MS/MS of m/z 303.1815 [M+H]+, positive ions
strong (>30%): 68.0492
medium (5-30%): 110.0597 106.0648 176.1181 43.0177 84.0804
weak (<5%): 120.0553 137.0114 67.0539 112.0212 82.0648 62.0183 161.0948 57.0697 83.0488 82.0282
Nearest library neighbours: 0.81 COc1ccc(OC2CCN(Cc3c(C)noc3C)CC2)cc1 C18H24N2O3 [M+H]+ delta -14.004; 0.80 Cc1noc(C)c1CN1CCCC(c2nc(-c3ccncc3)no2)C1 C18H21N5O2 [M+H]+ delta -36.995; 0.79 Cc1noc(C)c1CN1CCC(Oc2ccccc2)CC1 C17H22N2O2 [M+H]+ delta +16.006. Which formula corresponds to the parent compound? C16H22N4O2. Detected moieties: tertiary amine, piperidine. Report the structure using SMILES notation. Cc1noc(C)c1CN1CCCC(c2nc(C3CC3)no2)C1. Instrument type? Orbitrap ID-X. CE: 60% (normalized).
